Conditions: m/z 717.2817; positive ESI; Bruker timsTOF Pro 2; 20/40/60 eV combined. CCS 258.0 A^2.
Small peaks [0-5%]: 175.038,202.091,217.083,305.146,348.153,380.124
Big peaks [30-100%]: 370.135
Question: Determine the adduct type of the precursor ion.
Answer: [2M+Na]+
Question: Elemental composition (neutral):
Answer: C15H20F3N3O3
Question: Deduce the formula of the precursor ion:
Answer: C30H40F6N6NaO6+
